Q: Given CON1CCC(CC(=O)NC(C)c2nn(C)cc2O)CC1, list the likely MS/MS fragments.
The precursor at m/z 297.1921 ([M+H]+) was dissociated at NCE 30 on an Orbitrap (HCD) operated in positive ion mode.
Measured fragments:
+++ [over 30%]:
125.0708
++ [5 to 30%]:
173.1286, 156.1018
+ [up to 5%]:
196.1445, 82.0650
